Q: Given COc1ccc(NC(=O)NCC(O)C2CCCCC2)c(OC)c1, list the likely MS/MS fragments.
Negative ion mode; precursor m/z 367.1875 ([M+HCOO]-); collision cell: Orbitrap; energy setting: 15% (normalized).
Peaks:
367.186 24
321.181 256
168.102 386
44.998 999
